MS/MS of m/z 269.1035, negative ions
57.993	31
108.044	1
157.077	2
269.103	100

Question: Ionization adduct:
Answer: [M-H]-
Question: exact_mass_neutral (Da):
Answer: 270.1117
Question: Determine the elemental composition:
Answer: C14H14N4O2
Question: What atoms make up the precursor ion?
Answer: C14H13N4O2-
Question: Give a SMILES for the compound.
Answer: O=C(NO)c1cnc(NC2(c3ccccc3)CC2)nc1
Question: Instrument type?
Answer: Orbitrap ID-X
Question: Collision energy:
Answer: NCE 20
